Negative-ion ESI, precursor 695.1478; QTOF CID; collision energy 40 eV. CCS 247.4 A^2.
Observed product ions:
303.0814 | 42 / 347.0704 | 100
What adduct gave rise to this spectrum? [2M-H]-
Proposed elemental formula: C16H16N2O5S
Formula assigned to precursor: C32H31N4O10S2-
